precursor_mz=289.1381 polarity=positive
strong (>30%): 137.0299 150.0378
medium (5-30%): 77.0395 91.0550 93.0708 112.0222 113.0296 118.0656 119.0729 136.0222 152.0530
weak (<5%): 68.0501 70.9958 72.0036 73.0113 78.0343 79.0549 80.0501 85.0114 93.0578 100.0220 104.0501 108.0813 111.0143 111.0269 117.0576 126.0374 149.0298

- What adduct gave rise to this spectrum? [M+H]+
- Exact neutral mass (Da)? 288.1296
- what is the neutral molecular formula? C16H20N2OS
- Label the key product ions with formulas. 152.0530 C8H10NS+; 150.0378 C8H8NS+; 137.0299 C7H7NS+; 136.0222 C7H6NS+; 113.0296 C5H7NS+; 112.0222 C5H6NS+; 91.0550 C7H7+; 77.0395 C6H5+
- Detected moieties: amide, thiazole
- SMILES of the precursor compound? Cc1csc(C(NC(=O)C2CC3C=CC2C3)C2CC2)n1
- Compound: N-[cyclopropyl(4-methyl-1,3-thiazol-2-yl)methyl]bicyclo[2.2.1]hept-5-ene-2-carboxamide
- Instrument: Bruker timsTOF Pro 2
- Collision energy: 60 eV
